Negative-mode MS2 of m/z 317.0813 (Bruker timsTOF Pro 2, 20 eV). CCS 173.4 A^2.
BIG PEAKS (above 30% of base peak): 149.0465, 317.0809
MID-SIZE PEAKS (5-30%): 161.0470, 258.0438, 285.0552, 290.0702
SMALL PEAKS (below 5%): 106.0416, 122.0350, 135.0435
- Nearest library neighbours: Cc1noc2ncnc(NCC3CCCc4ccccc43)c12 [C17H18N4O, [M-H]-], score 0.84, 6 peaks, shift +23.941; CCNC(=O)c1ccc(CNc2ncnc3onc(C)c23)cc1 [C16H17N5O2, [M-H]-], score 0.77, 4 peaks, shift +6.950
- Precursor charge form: [M-H]-
- Possible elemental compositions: C15H15ClN4O2 (+0.7 ppm), C11H24FO3PS2 (-0.9 ppm), C14H15N4O3P (+1.3 ppm), C10H20FO8P (+1.9 ppm), C13H19O7P (+5.5 ppm); 76 CHNOPSFCl formulas within 10 ppm
- State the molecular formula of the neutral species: C15H15ClN4O2
- Assign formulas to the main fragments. 285.0552 C14H10ClN4O-, 161.0470 C7H5N4O-, 149.0465 C6H5N4O-
- Which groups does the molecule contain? methoxy; benzene ring; pyrimidine; aryl chloride
- Canonical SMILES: COC(CNc1ncnc2onc(C)c12)c1ccc(Cl)cc1
